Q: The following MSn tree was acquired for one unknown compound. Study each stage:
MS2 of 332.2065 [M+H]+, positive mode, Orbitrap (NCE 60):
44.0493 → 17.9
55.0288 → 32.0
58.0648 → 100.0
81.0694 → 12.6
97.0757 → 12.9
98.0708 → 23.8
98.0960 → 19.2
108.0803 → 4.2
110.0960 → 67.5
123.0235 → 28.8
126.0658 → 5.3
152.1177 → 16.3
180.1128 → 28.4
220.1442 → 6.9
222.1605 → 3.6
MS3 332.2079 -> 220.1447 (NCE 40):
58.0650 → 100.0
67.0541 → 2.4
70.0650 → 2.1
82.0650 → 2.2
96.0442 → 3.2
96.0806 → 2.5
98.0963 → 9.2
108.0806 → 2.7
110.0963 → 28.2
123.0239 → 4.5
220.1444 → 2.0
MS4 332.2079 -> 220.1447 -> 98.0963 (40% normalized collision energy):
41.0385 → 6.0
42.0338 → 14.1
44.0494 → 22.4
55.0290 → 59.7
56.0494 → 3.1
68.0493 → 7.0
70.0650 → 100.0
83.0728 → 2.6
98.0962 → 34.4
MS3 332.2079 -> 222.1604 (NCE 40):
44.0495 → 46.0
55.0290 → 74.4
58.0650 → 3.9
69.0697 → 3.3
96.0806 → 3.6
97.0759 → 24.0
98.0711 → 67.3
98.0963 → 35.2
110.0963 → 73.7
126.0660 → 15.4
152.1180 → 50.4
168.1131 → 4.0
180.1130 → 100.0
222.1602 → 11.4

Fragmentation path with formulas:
C17H26N5O2+ -(C5H8N2O)-> C12H18N3O+ -(C6H6N2O)-> C6H12N+
C17H26N5O2+ -(C5H6N2O)-> C12H20N3O+
FORMULA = C17H25N5O2
SMILES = Cc1cnc(OCC2CCCN(Cc3nc(C(C)C)no3)C2)nc1
